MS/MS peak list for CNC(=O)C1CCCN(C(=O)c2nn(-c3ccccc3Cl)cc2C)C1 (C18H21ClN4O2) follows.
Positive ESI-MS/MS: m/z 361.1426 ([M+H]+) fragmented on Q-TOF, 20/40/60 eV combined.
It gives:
111.000 4
125.108 5
138.011 4
155.061 18
219.033 100
330.102 6
361.143 33
CCS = 183.0
